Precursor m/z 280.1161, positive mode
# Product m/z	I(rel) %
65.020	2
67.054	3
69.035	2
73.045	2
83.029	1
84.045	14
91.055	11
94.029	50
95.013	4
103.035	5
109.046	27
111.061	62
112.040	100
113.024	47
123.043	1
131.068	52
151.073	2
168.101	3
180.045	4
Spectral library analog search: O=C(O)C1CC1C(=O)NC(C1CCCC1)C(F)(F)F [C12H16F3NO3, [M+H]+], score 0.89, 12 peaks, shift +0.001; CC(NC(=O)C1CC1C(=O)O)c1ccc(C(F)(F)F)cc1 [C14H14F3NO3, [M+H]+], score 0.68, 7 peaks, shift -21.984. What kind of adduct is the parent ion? [M+H]+. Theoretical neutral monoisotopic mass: 279.1082. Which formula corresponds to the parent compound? C12H16F3NO3. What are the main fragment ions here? 131.068 C7H9F2+, 113.024 C5H5O3+, 112.040 C5H6NO2+, 94.029 C5H4NO+, 84.045 C4H6NO+. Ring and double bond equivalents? 4. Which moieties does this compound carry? carboxylic acid; amide; trifluoromethyl. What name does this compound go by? 2-{[3-(trifluoromethyl)cyclohexyl]carbamoyl}cyclopropane-1-carboxylic acid. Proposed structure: O=C(O)C1CC1C(=O)NC1CCCC(C(F)(F)F)C1. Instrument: Bruker timsTOF Pro 2. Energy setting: 40 eV. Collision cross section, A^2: 161.1.
